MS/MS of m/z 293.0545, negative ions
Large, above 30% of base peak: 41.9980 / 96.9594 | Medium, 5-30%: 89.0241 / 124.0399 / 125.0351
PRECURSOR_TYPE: [M+Cl]-
Theoretical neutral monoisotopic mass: 258.0852
Molecular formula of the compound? C10H14N2O6
Telltale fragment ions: 41.9980 = cyanate
Degree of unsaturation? 5
Is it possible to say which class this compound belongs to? Nucleosides, nucleotides, and analogues > Pyrimidine nucleosides
Assigned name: 5-Methyluridine
Which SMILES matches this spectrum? Cc1cn(C2OC(CO)C(O)C2O)c(=O)[nH]c1=O
Natural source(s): Ctenodiscus crispatus
MS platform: Orbitrap ID-X
CE: 60% (normalized)
